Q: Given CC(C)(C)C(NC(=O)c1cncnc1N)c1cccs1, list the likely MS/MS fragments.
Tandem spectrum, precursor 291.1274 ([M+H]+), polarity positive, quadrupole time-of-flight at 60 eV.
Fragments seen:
high (>30%): 97.0111 [C5H5S+]; 111.0269
mid (5-30%): 77.0396; 91.0548; 123.0272
low (<5%): 67.0556 [C5H7+]; 85.0115 [C4H5S+]; 95.0247; 105.0704; 122.0358 [C5H4N3O+]; 125.0419; 137.0430 [C8H9S+]; 138.0498 [C8H10S+]
Ion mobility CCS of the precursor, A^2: 171.7
